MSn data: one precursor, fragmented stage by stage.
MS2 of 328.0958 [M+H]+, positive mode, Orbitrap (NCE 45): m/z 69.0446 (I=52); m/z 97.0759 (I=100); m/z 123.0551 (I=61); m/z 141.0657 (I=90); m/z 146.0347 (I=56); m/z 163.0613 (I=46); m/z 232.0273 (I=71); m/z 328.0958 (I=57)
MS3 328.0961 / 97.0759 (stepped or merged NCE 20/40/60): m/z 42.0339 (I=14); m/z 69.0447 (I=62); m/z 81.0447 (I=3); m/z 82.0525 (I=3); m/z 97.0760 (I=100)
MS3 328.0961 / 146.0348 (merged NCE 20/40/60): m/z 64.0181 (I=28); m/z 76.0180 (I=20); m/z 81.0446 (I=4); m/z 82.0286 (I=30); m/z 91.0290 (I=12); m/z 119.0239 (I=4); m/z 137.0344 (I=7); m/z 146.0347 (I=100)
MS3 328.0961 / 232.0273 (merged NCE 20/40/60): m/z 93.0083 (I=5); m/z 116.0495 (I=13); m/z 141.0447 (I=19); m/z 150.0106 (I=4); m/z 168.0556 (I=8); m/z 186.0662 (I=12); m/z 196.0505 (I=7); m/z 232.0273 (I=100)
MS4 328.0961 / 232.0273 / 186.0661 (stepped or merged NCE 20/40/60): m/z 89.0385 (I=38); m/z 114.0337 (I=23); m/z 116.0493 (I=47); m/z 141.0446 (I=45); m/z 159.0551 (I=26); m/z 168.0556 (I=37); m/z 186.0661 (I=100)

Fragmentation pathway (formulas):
C16H15ClN5O+, minus C11H6ClN3O gives C5H9N2+
C16H15ClN5O+, minus C5H8N2 gives C11H7ClN3O+
Formula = C16H14ClN5O
Smiles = CCn1ccc(C(=O)Nc2cnc(-c3cccc(Cl)c3)nc2)n1
Name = N-[2-(3-chlorophenyl)pyrimidin-5-yl]-1-ethyl-1H-pyrazole-3-carboxamide
